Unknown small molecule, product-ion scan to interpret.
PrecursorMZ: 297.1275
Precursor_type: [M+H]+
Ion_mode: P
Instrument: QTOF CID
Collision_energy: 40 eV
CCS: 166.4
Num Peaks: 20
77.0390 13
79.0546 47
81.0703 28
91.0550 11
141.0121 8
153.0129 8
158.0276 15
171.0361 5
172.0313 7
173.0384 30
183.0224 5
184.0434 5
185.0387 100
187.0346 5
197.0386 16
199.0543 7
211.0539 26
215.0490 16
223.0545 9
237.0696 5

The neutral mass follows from [M+H]+ as 297.1275 - 1.0073 = 296.1202 Da.
32 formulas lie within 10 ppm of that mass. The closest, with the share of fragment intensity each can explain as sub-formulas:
C22H16O +0.4 ppm, 88%
C12H14F2N6O +1.7 ppm, 87%
C14H20N2O3S +2.6 ppm, 97%
C9H21ClN6OS +5.5 ppm, 89%
C8H21N6O2PS +6.1 ppm, 93%
Since C14H20N2O3S explains more fragment intensity than any rival, it was chosen (+2.6 ppm, RDBE 6).
Going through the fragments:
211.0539 C9H11N2O2S+, loss of C5H10O
197.0386 C8H9N2O2S+, loss of C6H12O
185.0387 C7H9N2O2S+, loss of C7H12O
81.0703 C6H9+, loss of C8H12N2O3S
79.0546 C6H7+, loss of C8H14N2O3S
Candidate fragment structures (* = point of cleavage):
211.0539 *CC(*)CNc1nc(C)c(C(=O)OC)s1
197.0386 *C(*)CNc1nc(C)c(C(=O)OC)s1
185.0387 *CNc1nc(C)c(C(=O)OC)s1
81.0703 *CCC(*)C1CC1
Solution: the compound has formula C14H20N2O3S and SMILES COC(=O)c1sc(NCC2CCC(C3CC3)O2)nc1C.
